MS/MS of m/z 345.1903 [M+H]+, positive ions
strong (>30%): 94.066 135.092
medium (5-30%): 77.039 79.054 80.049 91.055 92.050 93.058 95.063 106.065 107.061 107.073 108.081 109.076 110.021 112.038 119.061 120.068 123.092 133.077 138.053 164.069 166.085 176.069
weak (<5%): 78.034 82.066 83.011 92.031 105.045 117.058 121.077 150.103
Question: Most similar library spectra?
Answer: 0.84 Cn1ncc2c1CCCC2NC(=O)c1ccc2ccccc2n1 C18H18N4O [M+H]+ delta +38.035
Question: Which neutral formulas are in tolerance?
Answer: C16H23F3N4O (+1.8 ppm), C14H28F3N2O2P (-3.0 ppm), C14H28N6S2 (+3.9 ppm), C16H26F2N4S (-4.7 ppm), C19H22F2N4 (+5.1 ppm); 44 CHNOPSFCl formulas within 10 ppm
Question: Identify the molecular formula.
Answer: C16H23F3N4O
Question: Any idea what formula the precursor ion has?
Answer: C16H24F3N4O+
Question: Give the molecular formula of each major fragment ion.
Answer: 176.069 C8H9F3N+; 166.085 C7H11F3N+; 138.053 C5H7F3N+; 120.068 C7H8N2+; 119.061 C7H7N2+; 110.021 C3H3F3N+; 106.065 C7H8N+; 77.039 C6H5+
Question: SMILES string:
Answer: Cn1nc(C2CC2)cc1CNC(=O)C1CCN(CC(F)(F)F)CC1
Question: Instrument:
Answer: Bruker timsTOF Pro 2
Question: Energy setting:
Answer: 60 eV
Question: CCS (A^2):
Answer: 180.9
